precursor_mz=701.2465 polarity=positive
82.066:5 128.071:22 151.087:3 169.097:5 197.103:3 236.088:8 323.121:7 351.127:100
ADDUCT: [2M+H]+
FORMULA: C16H16F2N4O3
FRAGMENTS: 351.127 C16H17F2N4O3+, 236.088 C13H12F2NO+, 197.103 C8H13N4O2+, 128.071 C6H10NO2+, 82.066 C5H8N+
SMILES: O=C(Cc1cccc(F)c1F)NC1CC(C(=O)O)CC1n1ccnn1
INSTRUMENT: Bruker timsTOF Pro 2
COLLISION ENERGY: 40 eV
CCS: 233.0
